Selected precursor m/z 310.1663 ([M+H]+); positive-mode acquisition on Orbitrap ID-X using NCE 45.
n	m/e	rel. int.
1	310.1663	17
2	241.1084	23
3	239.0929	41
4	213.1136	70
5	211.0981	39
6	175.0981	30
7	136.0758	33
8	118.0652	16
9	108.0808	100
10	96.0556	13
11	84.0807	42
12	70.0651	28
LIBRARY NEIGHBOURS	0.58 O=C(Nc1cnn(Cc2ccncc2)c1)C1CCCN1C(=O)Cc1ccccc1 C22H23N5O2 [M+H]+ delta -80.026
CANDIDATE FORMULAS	C17H19N5O (+0.2 ppm), C9H21ClFN9 (-0.7 ppm), C9H23N7O3S (+2.3 ppm), C14H20FN5O2 (-3.5 ppm), C12H19F4N5 (+4.4 ppm); 10 CHNOPSFCl formulas within 5 ppm
FORMULA	C17H19N5O
PRECURSOR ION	C17H20N5O+
FRAGMENTS	241.1084 C13H13N4O+, 239.0929 C13H11N4O+, 213.1136 C12H13N4+, 211.0981 C12H11N4+, 84.0807 C5H10N+, 70.0651 C4H8N+
RDBE	11
SMILES	Cc1cccc(-c2nc3nc(CN4CCCC4)cc(=O)n3[nH]2)c1
NAME	2-(3-METHYLPHENYL)-5-[(PYRROLIDIN-1-YL)METHYL]-4H,7H-[1,2,4]TRIAZOLO[1,5-A]PYRIMIDIN-7-ONE
